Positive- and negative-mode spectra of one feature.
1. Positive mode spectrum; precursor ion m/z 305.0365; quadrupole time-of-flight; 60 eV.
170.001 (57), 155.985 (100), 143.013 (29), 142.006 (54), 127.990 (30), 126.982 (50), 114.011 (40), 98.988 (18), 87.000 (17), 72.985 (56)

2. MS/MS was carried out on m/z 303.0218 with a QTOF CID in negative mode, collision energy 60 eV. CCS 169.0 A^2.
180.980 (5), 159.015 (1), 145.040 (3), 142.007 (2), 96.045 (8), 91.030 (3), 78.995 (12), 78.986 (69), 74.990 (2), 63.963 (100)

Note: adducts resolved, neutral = 304.0292 from 305.0365 as [M+H]+, 304.0291 from 303.0218 as [M-H]-.
Question: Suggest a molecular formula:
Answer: C11H13ClN2O4S
Question: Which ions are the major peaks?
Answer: from the [M+H]+ precursor, 170.001 C7H5ClNO2+, 155.985 C6H3ClNO2+, 142.006 C6H5ClNO+, 127.990 C5H3ClNO+, 114.011 C5H5ClN+
Question: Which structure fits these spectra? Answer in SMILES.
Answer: c1nc(OC)c(Cl)cc1C(=O)NC1CCS(=O)(=O)C1
